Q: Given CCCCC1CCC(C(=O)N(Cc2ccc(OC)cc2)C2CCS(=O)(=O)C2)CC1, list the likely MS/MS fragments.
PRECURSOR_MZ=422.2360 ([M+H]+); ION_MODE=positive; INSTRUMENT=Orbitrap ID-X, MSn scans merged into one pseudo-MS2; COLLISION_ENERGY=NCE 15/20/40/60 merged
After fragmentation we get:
> 51.0229 : 6 [C4H3+]
> 52.0307 : 4 [C4H4+]
> 65.0385 : 5 [C5H5+]
> 77.0385 : 14 [C6H5+]
> 78.0463 : 45 [C6H6+]
> 91.0541 : 15 [C7H7+]
> 95.0490 : 7 [C6H7O+]
> 106.0412 : 4 [C7H6O+]
> 121.0646 : 100 [C8H9O+]
